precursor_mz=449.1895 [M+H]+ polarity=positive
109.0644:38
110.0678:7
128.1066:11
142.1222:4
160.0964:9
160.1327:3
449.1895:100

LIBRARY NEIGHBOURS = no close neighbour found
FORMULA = C25H28N2O4Si
PRECURSOR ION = C25H29N2O4Si+
NAME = Karenitecin
SMILES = CCC1(O)C(=O)OCc2c1cc1n(c2=O)Cc2c-1nc1ccccc1c2CC[Si](C)(C)C
INSTRUMENT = Orbitrap ID-X
COLLISION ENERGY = NCE 15
